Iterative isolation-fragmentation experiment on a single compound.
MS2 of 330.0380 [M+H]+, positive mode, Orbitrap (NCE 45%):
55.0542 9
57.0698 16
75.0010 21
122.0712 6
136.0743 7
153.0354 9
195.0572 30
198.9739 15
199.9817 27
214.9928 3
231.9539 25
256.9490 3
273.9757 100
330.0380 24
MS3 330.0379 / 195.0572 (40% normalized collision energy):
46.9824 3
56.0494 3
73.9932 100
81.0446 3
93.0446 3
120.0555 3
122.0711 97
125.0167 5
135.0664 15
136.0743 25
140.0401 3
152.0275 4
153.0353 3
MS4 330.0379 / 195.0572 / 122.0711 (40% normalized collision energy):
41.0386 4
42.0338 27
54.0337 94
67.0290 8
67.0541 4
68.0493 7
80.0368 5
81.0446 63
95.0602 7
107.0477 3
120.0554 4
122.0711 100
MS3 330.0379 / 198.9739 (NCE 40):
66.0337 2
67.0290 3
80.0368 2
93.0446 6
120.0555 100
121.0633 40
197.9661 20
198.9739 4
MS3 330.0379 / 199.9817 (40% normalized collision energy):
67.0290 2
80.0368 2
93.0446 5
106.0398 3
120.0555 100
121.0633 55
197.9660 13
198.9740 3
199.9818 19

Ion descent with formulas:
C11H17BrN5S+, minus C4H8Br gives C7H9N5S+
1. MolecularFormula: C11H16BrN5S
2. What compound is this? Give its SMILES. Cc1c(Br)c(-c2nnc(NCC(C)C)s2)nn1C
3. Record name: N-[5-(4-bromo-1,5-dimethyl-1H-pyrazol-3-yl)-1,3,4-thiadiazol-2-yl]-N-isobutylamine
